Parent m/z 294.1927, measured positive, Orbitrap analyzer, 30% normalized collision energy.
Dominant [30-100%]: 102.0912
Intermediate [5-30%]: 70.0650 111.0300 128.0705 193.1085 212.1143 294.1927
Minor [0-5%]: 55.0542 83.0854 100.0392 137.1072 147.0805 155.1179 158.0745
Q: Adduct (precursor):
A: [M+H]+
Q: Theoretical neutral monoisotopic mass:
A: 293.1852
Q: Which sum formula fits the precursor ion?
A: C14H24N5O2+
Q: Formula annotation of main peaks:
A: 212.1143 C8H14N5O2+, 193.1085 C9H13N4O+, 128.0705 C6H10NO2+, 111.0300 C3H3N4O+, 102.0912 C5H12NO+, 70.0650 C4H8N+
Q: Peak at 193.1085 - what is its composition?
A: C9H13N4O+
Q: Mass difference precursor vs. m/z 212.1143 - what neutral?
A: C6H10
Q: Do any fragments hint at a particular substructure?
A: 70.0650 = pyrrolinium (proline/pyrrolidine immonium)
Q: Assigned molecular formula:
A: C14H23N5O2
Q: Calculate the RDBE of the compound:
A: 6
Q: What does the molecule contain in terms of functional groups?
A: methoxy, urea, pyrrolidine
Q: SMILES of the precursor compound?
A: O(C)C1CCN(C(=O)Nc2ncn(C3CCCCC3)n2)C1
